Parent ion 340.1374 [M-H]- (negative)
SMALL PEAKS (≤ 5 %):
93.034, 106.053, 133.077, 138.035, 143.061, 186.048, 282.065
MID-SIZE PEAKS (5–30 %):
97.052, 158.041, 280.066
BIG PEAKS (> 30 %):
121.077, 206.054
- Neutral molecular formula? C18H17F2N5
- Annotated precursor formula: C18H16F2N5-
- Assign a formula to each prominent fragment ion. 206.054 C10H6F2N3-; 186.048 C10H5FN3-; 158.041 C10H5FN-; 133.077 C8H9N2-; 121.077 C7H9N2-
- Neutral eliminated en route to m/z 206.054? C8H10N2
- In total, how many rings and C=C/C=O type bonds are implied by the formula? 12
- Annotated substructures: benzene ring, piperidine, imidazole, aryl fluoride
- What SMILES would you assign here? c1(F)cccc(F)c1-c1ccc(N2CCC(c3ncc[nH]3)CC2)nn1
- Instrument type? Orbitrap ID-X
- CE: NCE 45%
